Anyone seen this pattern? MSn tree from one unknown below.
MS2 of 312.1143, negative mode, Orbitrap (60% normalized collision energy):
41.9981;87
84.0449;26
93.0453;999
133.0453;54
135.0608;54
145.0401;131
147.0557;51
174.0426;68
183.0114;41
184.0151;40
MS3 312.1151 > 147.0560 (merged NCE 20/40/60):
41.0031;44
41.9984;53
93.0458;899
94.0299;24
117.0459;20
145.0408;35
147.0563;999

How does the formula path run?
C17H15FN3O2- -(C9H8FNO)-> C8H7N2O-
1. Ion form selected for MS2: [M-H]-
2. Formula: C17H16FN3O2
3. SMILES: CN1C(=O)CC(C(=O)Nc2ccncc2)C1c1ccc(F)cc1
